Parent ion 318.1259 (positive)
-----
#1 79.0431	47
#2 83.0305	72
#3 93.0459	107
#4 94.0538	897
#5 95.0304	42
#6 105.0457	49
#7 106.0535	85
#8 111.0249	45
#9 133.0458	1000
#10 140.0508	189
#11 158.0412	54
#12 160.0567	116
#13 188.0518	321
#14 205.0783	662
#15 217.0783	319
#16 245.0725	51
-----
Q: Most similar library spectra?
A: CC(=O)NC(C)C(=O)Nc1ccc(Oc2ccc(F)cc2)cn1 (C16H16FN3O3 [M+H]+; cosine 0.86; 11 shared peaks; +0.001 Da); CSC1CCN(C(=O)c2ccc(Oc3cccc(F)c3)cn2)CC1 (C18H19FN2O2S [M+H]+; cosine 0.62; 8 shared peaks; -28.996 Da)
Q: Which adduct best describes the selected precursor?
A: [M+H]+
Q: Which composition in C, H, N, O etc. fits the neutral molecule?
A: C16H16FN3O3
Q: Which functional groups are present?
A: amide; benzene ring; pyridine; aryl fluoride
Q: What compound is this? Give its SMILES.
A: CCC(=O)NCC(=O)Nc1ccc(Oc2ccc(F)cc2)cn1
Q: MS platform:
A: Bruker timsTOF Pro 2
Q: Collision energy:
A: 60 eV
Q: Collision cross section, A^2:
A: 177.2
